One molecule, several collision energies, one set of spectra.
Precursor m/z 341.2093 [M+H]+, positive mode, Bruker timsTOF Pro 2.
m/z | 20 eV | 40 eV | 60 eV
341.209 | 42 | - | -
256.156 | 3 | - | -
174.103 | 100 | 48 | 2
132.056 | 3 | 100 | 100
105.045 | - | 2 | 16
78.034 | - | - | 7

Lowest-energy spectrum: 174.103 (C10H12N3+) on top. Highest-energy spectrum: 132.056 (C7H6N3+) on top.
Top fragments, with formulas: 174.103 C10H12N3+, 132.056 C7H6N3+, 105.045 C6H5N2+. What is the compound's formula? C18H24N6O. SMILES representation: CC(C)n1ncc2cc(CNC3CCOC3c3nccn3C)cnc21.
